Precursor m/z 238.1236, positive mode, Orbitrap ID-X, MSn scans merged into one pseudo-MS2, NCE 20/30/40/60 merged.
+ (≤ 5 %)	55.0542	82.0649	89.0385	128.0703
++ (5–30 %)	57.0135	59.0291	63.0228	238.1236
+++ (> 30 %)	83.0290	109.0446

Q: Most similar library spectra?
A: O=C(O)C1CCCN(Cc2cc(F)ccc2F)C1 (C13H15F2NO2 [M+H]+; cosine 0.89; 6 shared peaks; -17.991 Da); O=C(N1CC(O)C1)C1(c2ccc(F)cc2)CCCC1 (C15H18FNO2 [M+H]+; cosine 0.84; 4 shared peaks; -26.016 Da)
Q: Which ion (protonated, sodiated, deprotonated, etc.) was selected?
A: [M+H]+
Q: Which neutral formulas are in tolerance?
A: C13H16FNO2 (-0.8 ppm), C8H17ClFN5 (+2.8 ppm), C6H16FN7S (-3.7 ppm), C16H15NO (+4.0 ppm)
Q: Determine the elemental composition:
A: C13H16FNO2
Q: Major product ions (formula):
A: 109.0446 C7H6F+; 89.0385 C7H5+; 63.0228 C5H3+
Q: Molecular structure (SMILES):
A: O=C(O)C1CCCCN1Cc1ccc(F)cc1
